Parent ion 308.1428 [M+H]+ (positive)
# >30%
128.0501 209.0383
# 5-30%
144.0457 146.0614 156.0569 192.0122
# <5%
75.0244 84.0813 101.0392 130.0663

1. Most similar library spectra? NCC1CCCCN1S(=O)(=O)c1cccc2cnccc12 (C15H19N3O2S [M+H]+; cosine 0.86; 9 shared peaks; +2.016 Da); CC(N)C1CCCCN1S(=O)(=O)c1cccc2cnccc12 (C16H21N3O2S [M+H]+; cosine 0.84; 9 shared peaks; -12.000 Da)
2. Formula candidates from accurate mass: C15H21N3O2S (+0.2 ppm), C23H17N (-1.9 ppm), C13H23FNO4P (+2.1 ppm), C10H16F3N7O (-4.3 ppm), C20H18FNO (-5.6 ppm); 31 CHNOPSFCl formulas within 10 ppm
3. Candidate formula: C15H21N3O2S
4. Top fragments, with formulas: 209.0383 C9H9N2O2S+; 192.0122 C9H6NO2S+; 128.0501 C9H6N+; 84.0813 C5H10N+
5. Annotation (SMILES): CCC(N)(CC)CNS(=O)(=O)c1cccc2cnccc12
6. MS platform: Bruker timsTOF Pro 2
7. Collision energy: 40 eV
8. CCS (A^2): 173.8
